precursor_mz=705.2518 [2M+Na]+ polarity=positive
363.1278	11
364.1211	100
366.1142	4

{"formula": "C17H19N5OS", "rdbe": "11", "instrument": "Bruker timsTOF Pro 2", "collision_energy": "stepped 20/40/60 eV", "ccs": "251.4"}
